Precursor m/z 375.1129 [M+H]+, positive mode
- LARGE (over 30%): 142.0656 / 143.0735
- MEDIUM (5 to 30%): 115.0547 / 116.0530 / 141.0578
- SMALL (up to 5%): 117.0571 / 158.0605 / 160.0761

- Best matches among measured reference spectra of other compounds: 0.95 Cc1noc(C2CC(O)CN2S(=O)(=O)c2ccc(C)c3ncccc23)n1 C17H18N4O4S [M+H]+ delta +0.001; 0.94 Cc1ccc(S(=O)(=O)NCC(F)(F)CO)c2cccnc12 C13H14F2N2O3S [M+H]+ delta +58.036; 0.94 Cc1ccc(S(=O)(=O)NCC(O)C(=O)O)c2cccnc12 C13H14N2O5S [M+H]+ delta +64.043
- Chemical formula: C17H18N4O4S
- Which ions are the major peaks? 143.0735 C10H9N+; 142.0656 C10H8N+
- Structure, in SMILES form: C1COCC(c2nc(C)no2)N1S(=O)(=O)c1ccc(C)c2ncccc12
- Instrument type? Bruker timsTOF Pro 2
- Which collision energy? 60 eV
- Collision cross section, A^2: 182.2
